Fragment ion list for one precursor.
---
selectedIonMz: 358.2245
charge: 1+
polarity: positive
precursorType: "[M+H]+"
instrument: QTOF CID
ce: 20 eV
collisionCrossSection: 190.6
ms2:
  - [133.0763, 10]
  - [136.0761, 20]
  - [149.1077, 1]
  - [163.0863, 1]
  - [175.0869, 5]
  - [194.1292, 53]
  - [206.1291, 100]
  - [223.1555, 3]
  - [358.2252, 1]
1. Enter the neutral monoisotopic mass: 357.2165
2. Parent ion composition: C19H28N5O2+
3. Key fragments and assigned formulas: 206.1291 C11H16N3O+, 194.1292 C10H16N3O+, 175.0869 C10H11N2O+, 136.0761 C8H10NO+, 133.0763 C8H9N2+
4. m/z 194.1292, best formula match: C10H16N3O+
5. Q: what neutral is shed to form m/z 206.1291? C8H12N2O
6. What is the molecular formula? C19H27N5O2
7. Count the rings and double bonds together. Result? 9
8. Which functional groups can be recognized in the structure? amide, lactam, pyrazole
9. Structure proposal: c1c[nH]c(C(C)C)c1C(=O)NCC1CCC(=O)N(C)C1c1cnn(C)c1
